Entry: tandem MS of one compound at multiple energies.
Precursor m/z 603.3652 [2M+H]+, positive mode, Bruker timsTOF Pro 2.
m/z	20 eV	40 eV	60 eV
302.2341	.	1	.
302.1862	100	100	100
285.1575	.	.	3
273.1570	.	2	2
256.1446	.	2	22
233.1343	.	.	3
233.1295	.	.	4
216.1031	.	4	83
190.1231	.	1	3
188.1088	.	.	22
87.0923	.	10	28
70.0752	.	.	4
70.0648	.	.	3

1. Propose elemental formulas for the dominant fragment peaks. 302.1862 C17H24N3O2+; 256.1446 C15H18N3O+; 216.1031 C13H14NO2+; 188.1088 C12H14NO+; 87.0923 C4H11N2+
2. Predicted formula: C17H23N3O2
3. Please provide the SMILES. Cc1ccc(N2CCC(C(=O)N3CCC(N)C3)C2=O)cc1C
